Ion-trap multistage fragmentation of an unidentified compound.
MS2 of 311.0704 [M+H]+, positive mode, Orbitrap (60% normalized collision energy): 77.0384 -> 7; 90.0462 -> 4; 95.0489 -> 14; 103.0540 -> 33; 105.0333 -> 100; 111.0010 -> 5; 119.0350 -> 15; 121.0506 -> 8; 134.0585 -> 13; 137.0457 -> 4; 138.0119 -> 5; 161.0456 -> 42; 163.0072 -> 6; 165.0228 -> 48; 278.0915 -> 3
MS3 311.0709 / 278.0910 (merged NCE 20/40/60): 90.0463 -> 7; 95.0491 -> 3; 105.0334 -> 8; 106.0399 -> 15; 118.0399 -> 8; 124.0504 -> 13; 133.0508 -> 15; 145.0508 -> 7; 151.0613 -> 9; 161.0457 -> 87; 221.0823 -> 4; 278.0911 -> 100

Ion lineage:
C14H11N6OS+, minus HS gives C14H10N6O+
Neutral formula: C14H10N6OS
Write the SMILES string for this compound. c1ccc(-c2nnc(CSc3ncnc4nc[nH]c34)o2)cc1
